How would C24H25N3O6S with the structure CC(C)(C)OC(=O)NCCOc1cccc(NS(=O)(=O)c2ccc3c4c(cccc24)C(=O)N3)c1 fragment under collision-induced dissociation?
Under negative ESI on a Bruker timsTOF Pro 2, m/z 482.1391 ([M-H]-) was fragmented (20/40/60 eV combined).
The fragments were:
- over 30%: 183.033, 382.087 [C19H16N3O4S-], 482.140 [C24H24N3O6S-]
- 5 to 30%: 167.038, 168.046 [C11H6NO-], 339.045 [C17H11N2O4S-], 408.067 [C20H14N3O5S-]
- up to 5%: 206.061
CCS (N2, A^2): 212.6
